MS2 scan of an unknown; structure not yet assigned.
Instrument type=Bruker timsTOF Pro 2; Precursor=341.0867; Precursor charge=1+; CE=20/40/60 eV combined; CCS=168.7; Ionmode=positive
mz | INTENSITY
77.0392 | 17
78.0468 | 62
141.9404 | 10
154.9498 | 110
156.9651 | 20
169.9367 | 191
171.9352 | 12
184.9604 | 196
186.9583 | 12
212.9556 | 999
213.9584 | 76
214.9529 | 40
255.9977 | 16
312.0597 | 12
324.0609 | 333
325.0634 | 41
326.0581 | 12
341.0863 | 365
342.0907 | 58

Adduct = [M+H]+
Formula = C15H21BrN2O2
Smiles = CC(N)C1CCCN(C(=O)c2cc(OC)ccc2Br)C1
